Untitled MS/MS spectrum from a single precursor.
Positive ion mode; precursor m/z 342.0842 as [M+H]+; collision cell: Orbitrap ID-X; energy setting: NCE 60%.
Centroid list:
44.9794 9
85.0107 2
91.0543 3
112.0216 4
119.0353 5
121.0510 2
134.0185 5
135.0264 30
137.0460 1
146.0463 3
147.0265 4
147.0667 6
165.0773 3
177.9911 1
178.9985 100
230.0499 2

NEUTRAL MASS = 341.0769
PRECURSOR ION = C16H16N5S2+
FRAGMENTS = 178.9985 C9H7S2+, 147.0667 C7H7N4+, 119.0353 C5H3N4+
FORMULA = C16H15N5S2
RDBE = 12
GROUPS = aniline nitrogen, thiophene, imidazole, pyrimidine
SMILES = CCn1cnc2c(NC(c3cccs3)c3cccs3)ncnc21
NAME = N-[bis(thiophen-2-yl)methyl]-9-ethyl-9H-purin-6-amine
